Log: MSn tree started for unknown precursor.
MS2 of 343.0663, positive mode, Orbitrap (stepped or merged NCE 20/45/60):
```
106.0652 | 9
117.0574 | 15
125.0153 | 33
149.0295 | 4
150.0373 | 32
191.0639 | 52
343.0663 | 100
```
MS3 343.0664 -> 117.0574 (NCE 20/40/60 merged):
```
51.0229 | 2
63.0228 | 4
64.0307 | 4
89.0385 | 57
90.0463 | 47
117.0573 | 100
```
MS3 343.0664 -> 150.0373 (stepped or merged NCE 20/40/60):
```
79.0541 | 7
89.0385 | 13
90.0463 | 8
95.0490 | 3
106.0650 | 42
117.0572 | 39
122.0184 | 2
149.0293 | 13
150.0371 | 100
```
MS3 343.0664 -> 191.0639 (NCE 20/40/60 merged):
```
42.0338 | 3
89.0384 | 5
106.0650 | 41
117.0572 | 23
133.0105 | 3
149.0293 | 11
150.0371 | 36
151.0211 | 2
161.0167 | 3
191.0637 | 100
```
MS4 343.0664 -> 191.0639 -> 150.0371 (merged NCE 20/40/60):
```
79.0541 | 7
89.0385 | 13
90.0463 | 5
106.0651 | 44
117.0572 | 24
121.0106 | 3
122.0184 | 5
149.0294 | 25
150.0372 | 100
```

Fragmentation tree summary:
C18H16ClN2OS+ -(C10H9ClNOS)-> C8H7N+
C18H16ClN2OS+ -(C8H5ClO)-> C10H11N2S+ -(C2H3N)-> C8H8NS+
How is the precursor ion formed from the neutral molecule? [M+H]+
Suggest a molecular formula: C18H15ClN2OS
Inferred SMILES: c1ccc(-c2csc(C)n2)cc1NC(=O)Cc1ccc(Cl)cc1
Name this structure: 2-(4-chlorophenyl)-N-[3-(2-methyl-1,3-thiazol-4-yl)phenyl]acetamide
